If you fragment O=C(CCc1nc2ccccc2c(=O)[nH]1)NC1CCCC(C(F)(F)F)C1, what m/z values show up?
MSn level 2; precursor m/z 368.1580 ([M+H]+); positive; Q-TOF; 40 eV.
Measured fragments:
173.072/54%|183.057/2%|200.082/5%|201.067/100%.
Collision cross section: 189.5
